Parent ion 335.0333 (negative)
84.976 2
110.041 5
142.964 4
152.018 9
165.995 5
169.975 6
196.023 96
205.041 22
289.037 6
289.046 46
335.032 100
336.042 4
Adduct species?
[M-H]-
What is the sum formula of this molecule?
C15H13FN2O2S2
Top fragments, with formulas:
289.046 C14H10FN2O2S-, 205.041 C10H6FN2O2-, 196.023 C9H7FNOS-
Report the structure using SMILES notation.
O=C(Nc1cccc(F)c1)C1CSCN1C(=O)c1cccs1
Instrument:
Bruker timsTOF Pro 2
Energy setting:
20 eV
Collision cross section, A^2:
181.3
